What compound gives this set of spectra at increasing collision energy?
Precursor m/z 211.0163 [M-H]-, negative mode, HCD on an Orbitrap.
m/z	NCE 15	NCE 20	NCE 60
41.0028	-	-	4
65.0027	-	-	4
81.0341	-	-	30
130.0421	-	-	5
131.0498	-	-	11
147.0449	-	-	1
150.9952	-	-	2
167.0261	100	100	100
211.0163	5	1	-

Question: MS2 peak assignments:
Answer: 131.0498 C9H7O-
Question: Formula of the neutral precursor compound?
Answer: C10H9ClO3
Question: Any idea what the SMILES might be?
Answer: O=C(O)C1COc2ccc(Cl)cc2C1
